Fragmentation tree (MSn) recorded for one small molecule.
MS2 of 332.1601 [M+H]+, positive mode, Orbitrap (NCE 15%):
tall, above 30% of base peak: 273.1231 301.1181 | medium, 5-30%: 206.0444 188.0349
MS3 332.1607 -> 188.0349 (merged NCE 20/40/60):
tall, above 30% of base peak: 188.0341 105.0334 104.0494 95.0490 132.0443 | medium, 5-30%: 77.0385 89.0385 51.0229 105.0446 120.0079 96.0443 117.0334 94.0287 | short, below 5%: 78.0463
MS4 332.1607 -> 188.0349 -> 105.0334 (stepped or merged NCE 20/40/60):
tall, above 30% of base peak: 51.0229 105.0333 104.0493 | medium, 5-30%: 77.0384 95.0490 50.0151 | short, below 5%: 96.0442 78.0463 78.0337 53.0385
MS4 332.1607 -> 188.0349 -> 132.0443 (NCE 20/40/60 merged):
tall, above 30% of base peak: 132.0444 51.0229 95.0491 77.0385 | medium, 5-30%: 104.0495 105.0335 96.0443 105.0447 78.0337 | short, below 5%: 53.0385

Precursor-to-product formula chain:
C17H22N3O4+ -(C7H16N2O)-> C10H6NO3+ -(C2O2)-> C8H6NO+
Question: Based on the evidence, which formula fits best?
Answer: C17H21N3O4
Question: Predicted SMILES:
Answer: CNC(=O)C(CC(C)C)NC(=O)c1ccc(-c2ccco2)[nH]c1=O
